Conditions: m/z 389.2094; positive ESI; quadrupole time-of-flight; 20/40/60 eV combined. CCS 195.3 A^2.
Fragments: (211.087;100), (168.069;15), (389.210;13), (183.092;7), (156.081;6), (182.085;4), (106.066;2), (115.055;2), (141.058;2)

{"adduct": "[M+H]+", "formula": "C22H24N6O", "smiles": "CN(c1ccccc1)c1ccc(C(=O)NC2CCN(c3cccnn3)CC2)cn1"}
